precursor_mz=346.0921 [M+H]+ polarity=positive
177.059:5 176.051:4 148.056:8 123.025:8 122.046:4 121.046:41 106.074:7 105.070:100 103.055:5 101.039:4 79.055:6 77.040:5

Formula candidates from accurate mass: C12H22Cl2FN3OS (+1.0 ppm), C8H12ClF4N9 (+2.3 ppm), C18H16FNO3S (+3.9 ppm), C11H20ClNO9 (+6.3 ppm), C12H17Cl2N7O (-6.8 ppm); 85 CHNOPSFCl formulas within 10 ppm
Anyone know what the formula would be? C18H16FNO3S
Interpret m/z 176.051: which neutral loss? C8H10O2S
Sum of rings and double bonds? 11
Resolved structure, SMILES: Cc1cccc(CS(=O)(=O)Cc2coc(-c3ccc(F)cc3)n2)c1
Instrument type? Bruker timsTOF Pro 2
Which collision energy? 40 eV
CCS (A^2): 173.2
